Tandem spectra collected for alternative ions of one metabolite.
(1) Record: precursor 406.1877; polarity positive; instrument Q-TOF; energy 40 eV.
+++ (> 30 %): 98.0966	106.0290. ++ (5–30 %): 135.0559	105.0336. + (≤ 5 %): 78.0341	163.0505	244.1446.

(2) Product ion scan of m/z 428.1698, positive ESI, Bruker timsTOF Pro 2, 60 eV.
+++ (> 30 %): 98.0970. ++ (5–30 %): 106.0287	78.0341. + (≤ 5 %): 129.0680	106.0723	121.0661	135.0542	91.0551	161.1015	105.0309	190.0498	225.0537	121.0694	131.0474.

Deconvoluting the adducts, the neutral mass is 405.1804 from 406.1877 as [M+H]+, 405.1806 from 428.1698 as [M+Na]+.
Identify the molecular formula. C22H23N5O3. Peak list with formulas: from the [M+H]+ precursor, 135.0559 C7H7N2O+, 106.0290 C6H4NO+, 105.0336 C7H5O+, 98.0966 C6H12N+. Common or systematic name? N-{2-oxo-2-[2-(5-phenyl-1,2,4-oxadiazol-3-yl)azepan-1-yl]ethyl}pyridine-3-carboxamide. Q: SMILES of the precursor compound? c1(-c2nc(C3CCCCCN3C(=O)CNC(=O)c3cccnc3)no2)ccccc1.
